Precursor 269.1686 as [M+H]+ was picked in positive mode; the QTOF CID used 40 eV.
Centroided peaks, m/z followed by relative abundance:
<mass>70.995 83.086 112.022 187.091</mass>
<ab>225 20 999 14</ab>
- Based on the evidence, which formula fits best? C14H24N2OS
- State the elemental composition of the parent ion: C14H25N2OS+
- Tentative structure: Cc1nc(CN(CC(C)O)C2CCCCC2)cs1
- State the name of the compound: 1-{cyclohexyl[(2-methyl-1,3-thiazol-4-yl)methyl]amino}propan-2-ol
